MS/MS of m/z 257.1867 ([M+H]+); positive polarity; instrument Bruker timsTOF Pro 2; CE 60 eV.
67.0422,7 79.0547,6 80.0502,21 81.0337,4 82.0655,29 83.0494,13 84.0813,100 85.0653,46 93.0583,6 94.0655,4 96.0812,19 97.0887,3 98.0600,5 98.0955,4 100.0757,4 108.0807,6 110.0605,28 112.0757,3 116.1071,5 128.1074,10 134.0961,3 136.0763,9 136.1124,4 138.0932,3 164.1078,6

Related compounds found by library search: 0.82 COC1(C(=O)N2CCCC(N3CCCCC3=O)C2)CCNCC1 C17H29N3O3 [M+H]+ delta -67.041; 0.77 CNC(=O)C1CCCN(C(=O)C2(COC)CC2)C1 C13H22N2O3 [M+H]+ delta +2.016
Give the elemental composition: C13H24N2O3
What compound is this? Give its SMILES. COC1CCCN(C(=O)C2(OC)CCNCC2)C1
